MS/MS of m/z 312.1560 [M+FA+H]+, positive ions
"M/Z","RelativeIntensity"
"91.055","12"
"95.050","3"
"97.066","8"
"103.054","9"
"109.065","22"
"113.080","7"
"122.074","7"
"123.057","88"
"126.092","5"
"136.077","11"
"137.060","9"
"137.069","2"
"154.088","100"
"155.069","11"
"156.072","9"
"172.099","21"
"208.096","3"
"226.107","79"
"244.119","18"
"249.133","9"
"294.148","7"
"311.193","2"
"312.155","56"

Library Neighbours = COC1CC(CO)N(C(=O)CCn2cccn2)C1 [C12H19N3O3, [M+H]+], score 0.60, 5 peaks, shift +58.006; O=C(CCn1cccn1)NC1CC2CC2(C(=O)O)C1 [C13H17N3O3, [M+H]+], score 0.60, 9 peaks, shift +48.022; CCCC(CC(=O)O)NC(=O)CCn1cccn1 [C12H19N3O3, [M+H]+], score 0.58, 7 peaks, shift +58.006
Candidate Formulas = C13H19N3O3 (+2.3 ppm), C11H24NO4P (-4.0 ppm), C12H24ClNO3 (-4.6 ppm), C8H20ClN7O (+5.5 ppm); 10 CHNOPSFCl formulas within 10 ppm
Formula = C13H19N3O3
Name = rac-(1R,2S)-2-[3-(1-methyl-1H-pyrazol-4-yl)propanamido]cyclopentane-1-carboxylic acid
Smiles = Cn1cc(CCC(=O)NC2CCCC2C(=O)O)cn1
Instrument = Bruker timsTOF Pro 2
Collision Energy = stepped 20/40/60 eV
Ccs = 168.0
